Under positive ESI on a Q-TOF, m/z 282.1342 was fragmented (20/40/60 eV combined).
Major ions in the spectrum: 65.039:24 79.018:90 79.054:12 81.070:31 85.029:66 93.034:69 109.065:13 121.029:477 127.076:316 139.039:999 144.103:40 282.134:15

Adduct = [M+H]+
Neutral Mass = 281.1263
Precursor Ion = C14H20NO5+
Formula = C14H19NO5
Rdbe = 6
Smiles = Cc1oc(CNC(=O)CCC2CCCO2)cc1C(=O)O
